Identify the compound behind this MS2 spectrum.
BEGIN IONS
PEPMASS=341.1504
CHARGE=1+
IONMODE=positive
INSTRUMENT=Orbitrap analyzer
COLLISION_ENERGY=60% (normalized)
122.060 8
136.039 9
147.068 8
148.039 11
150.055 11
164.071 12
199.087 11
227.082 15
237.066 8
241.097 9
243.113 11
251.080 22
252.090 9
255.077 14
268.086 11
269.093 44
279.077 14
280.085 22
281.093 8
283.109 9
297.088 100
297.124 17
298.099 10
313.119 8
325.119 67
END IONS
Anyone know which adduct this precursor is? [M+H]+. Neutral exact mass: 340.1423. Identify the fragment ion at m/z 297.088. C16H13N2O4+. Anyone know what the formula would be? C19H20N2O4. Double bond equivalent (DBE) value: 11. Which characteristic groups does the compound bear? phenol; methoxy; benzene ring; pyrazole. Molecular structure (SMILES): CCOc1ccc(-c2[nH]ncc2-c2ccc(OC)c(OC)c2)c(O)c1.
